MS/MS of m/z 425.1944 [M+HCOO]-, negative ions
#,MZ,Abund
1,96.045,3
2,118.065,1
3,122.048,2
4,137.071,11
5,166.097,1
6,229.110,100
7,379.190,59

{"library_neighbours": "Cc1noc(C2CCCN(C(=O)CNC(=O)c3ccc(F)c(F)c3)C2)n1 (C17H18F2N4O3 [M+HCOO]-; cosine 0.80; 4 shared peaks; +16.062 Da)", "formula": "C20H24N6O2", "smiles": "Cc1noc(C2CCCN(C(=O)NCc3ccccc3Cn3cccn3)C2)n1", "instrument": "Bruker timsTOF Pro 2", "collision_energy": "20/40/60 eV combined", "ccs": "207.9"}
